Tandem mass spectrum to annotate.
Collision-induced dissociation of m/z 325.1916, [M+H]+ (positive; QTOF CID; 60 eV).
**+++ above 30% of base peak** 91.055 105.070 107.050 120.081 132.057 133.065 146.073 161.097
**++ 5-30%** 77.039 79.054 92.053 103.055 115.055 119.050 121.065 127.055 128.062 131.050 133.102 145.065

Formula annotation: C20H24N2O2. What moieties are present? amide; benzene ring; pyridine. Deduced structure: CC1(C)CC(NC(=O)CCCc2ccccn2)c2ccccc2O1.
